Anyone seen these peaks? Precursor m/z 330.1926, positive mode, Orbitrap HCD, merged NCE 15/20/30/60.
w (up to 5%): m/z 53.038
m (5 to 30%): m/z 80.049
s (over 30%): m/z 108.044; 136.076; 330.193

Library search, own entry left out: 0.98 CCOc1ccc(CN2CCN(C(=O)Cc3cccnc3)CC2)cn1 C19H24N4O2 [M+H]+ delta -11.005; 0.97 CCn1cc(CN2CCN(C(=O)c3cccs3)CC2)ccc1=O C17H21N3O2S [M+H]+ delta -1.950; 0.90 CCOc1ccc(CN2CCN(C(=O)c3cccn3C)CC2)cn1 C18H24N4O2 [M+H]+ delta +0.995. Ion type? [M+H]+. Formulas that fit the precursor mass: C17H23N5O2 (+0.5 ppm), C11H29Cl2N7 (-2.5 ppm), C14H24FN5O3 (-3.0 ppm), C12H23F4N5O (+4.4 ppm); 13 CHNOPSFCl formulas within 5 ppm. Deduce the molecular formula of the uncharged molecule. C17H23N5O2. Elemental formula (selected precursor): C17H24N5O2+. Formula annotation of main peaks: 136.076 C8H10NO+, 108.044 C6H6NO+, 80.049 C5H6N+. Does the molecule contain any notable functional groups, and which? amide, tertiary amine, pyridine, pyrrolidine, pyrazole. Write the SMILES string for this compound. C1(NC(=O)c2ccnn2C)CCN(Cc2ccc(OCC)nc2)C1.
